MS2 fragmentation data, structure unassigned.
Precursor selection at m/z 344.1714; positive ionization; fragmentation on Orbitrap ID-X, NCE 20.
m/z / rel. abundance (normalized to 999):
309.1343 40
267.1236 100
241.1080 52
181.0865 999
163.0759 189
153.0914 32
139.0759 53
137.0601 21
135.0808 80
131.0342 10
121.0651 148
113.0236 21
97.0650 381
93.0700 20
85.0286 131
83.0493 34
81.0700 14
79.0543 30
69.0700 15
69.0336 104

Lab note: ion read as [M+NH4]+, so M = 344.1714 - 18.0338 = 326.1376 Da.
5 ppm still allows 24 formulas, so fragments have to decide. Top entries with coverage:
C17H18N4O3 -1.0 ppm, 92%
C11H19N8O2P +2.2 ppm, 58%
C16H22O7 +3.1 ppm, 98%
C12H21F3N4OS -3.8 ppm, 66%
C14H19FN4O4 -4.5 ppm, 92%
Fragments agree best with C16H22O7, which has 6 rings plus double bonds and a +3.1 ppm error.
Fragment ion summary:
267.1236 C14H19O5+, loss of C2H7NO2
241.1080 C12H17O5+, loss of C4H9NO2
181.0865 C10H13O3+, loss of C6H13NO4
163.0759 C10H11O2+, loss of C6H15NO5
135.0808 C9H11O+, loss of C7H15NO6
85.0286 C4H5O2+, loss of C12H21NO5
69.0336 C4H5O+, loss of C12H21NO6
Candidate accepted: CC=CC(=O)OC1C=CC(O)C(OC(C)=O)CCC(=O)OC1C, C16H22O7.
